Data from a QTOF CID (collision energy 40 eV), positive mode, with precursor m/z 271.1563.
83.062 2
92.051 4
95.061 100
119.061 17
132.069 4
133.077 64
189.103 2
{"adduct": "[M+H]+", "formula": "C15H18N4O", "fragments": "133.077 C8H9N2+, 119.061 C7H7N2+, 95.061 C5H7N2+", "groups": "lactam; aniline nitrogen; benzene ring; pyrazole", "smiles": "CC1CN(Cc2ccnn2C)c2ccccc2NC1=O"}
